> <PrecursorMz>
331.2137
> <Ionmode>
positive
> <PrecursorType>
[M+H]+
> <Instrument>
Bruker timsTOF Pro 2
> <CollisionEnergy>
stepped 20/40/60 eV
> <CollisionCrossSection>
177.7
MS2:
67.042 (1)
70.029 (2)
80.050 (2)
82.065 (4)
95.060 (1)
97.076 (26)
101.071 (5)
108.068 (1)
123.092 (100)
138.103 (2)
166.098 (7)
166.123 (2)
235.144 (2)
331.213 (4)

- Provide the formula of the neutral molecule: C18H26N4O2
- Structure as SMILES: Cc1cccc(OC(C)CNC(=O)NC(C)c2cn(C)nc2C)c1
